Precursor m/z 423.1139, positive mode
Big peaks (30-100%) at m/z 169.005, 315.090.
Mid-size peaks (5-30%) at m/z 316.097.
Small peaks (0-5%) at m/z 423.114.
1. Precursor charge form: [M+H]+
2. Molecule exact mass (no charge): 422.1067
3. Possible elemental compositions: C20H23ClN2O4S (-0.2 ppm), C19H15FN8OS (-1.7 ppm), C11H27N4O7PS2 (+1.8 ppm), C17H21ClF6O3 (-4.1 ppm); 123 CHNOPSFCl formulas within 5 ppm
4. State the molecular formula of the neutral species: C20H23ClN2O4S
5. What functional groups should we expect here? amide, methoxy, aniline nitrogen, sulfonamide, benzene ring, aryl chloride
6. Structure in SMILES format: CCCS(=O)(=O)N1CCCc2cc(NC(=O)c3cc(Cl)ccc3OC)ccc21
7. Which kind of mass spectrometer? Orbitrap ID-X
8. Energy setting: NCE 30%
